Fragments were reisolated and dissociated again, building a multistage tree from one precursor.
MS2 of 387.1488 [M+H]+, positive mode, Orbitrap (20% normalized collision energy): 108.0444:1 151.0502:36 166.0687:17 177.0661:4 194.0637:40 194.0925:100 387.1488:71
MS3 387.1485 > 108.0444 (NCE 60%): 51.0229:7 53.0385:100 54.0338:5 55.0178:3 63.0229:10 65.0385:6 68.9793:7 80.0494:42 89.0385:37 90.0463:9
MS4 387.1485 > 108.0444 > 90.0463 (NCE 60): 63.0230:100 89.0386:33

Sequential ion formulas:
C19H23N4O3S+ -(C13H17N3O2S)-> C6H6NO+
Question: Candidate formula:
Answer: C19H22N4O3S
Question: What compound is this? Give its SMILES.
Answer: Cc1nc(C2CCC2)sc1CC(=O)N1CC2CC1C2c1ocnc1C(N)=O
